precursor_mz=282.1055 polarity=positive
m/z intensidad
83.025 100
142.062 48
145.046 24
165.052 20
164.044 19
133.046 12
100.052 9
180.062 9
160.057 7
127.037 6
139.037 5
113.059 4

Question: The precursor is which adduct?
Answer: [M+H]+
Question: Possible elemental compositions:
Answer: C5H15ClF3N7O (+1.3 ppm), C13H13F2N3O2 (+2.3 ppm), C10H20ClN3O2S (+6.2 ppm), C15H20ClNS (-8.1 ppm); 22 CHNOPSFCl formulas within 10 ppm
Question: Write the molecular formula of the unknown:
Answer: C13H13F2N3O2
Question: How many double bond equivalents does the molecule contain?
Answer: 8
Question: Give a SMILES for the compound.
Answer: N1(c2nnc(C)o2)CC(O)CC1c1cc(F)ccc1F
Question: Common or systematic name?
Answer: 5-(2,5-difluorophenyl)-1-(5-methyl-1,3,4-oxadiazol-2-yl)pyrrolidin-3-ol
Question: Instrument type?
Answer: Bruker timsTOF Pro 2
Question: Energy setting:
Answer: 40 eV
Question: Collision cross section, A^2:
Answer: 158.3
